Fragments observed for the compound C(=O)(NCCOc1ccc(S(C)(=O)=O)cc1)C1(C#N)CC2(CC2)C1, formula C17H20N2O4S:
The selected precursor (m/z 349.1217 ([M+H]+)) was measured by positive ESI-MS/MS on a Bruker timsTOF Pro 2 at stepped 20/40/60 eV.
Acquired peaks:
77.0395,59 (C6H5+)
79.0550,70 (C6H7+)
91.0549,38 (C7H7+)
106.0659,72 (C7H8N+)
107.0524,32
123.0561,14 (C6H7N2O+)
133.0765,45 (C8H9N2+)
134.0606,100 (C8H8NO+)
177.1029,86 (C10H13N2O+)
216.0694,33 (C9H14NO3S+)
242.0486,15 (C10H12NO4S+)
349.1225,68 (C17H21N2O4S+)
CCS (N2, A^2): 177.2
